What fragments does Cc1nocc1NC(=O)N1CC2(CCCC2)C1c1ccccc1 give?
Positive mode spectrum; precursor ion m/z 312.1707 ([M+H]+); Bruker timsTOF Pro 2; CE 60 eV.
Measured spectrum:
strong (>30%): 85.040 91.055 128.062 129.070
medium (5-30%): 77.039 115.055 117.070 127.054 141.071
weak (<5%): 65.039 79.055 103.055 105.071 142.077 143.086
